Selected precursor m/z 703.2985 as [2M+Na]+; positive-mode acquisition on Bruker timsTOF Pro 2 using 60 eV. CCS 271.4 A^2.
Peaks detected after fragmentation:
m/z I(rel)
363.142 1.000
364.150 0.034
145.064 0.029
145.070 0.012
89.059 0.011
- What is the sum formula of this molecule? C18H20N4O3
- Deduced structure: O=C(NC1CC(C(=O)O)CC1n1ccnn1)c1ccc(C2CC2)cc1
